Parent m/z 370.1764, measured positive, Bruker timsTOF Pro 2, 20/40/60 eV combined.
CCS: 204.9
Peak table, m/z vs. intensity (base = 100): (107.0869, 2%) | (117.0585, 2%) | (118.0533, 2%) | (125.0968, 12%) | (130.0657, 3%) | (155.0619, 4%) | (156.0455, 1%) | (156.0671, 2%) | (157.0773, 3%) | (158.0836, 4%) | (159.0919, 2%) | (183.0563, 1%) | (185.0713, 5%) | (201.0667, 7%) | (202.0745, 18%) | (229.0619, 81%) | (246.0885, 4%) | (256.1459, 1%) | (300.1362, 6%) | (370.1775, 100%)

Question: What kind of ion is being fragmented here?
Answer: [M+H]+
Question: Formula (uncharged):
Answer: C20H23N3O4
Question: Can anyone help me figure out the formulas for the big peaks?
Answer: 229.0619 C12H9N2O3+, 202.0745 C11H10N2O2+, 125.0968 C8H13O+
Question: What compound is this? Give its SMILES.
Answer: Cc1c(C(=O)O)cnn1-c1ccc(C(=O)NC2C3CCOC3C2(C)C)cc1
